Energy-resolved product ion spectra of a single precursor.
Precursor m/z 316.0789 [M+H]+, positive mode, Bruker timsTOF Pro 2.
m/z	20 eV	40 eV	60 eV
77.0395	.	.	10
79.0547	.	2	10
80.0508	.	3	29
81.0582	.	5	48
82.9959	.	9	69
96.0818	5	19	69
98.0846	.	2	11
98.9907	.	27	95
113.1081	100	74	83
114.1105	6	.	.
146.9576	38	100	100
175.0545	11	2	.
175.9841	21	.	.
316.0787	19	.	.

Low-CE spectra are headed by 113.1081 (C6H13N2+); high-CE spectra are headed by 146.9576 (C4H3O2S2+).
1. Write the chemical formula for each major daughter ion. 175.9841 C5H6NO2S2+; 146.9576 C4H3O2S2+; 113.1081 C6H13N2+; 98.0846 C5H10N2+; 82.9959 C4H3S+
2. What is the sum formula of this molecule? C12H17N3O3S2
3. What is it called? N-{[3-(3-methylbutyl)-1,2,4-oxadiazol-5-yl]methyl}thiophene-2-sulfonamide
4. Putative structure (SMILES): CC(C)CCc1noc(CNS(=O)(=O)c2cccs2)n1
